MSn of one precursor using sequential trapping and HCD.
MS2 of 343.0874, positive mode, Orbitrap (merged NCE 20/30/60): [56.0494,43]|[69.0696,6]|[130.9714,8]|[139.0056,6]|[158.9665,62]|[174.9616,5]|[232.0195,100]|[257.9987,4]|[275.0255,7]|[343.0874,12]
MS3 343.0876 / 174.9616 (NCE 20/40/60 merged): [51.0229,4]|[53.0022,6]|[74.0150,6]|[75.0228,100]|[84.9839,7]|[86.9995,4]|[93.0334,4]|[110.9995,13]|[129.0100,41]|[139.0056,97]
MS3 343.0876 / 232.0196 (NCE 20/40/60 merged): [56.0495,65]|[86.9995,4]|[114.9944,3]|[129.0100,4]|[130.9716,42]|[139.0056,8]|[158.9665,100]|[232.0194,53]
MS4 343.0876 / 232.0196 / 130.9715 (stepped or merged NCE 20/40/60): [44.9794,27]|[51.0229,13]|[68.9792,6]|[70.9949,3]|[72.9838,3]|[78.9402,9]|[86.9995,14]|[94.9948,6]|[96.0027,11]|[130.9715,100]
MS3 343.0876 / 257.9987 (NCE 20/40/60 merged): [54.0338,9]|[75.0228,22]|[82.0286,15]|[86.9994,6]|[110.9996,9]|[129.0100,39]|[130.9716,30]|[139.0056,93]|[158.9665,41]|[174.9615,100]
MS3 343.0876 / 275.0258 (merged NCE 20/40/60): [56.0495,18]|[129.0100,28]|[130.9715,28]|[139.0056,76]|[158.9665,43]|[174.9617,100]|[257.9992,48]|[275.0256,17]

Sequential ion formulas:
C15H20ClN2O3S+, minus C9H16N2O gives C6H4ClO2S+
C15H20ClN2O3S+, minus C6H9NO gives C9H11ClNO2S+, minus C4H7NO2 gives C5H4ClS+
C15H20ClN2O3S+, minus C5H11N gives C10H9ClNO3S+
C15H20ClN2O3S+, minus C5H8 gives C10H12ClN2O3S+
The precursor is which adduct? [M+H]+
Q: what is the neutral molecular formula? C15H19ClN2O3S
Which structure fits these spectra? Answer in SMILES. O=C(NC1CCCC1)N1CC(S(=O)(=O)c2ccc(Cl)cc2)C1
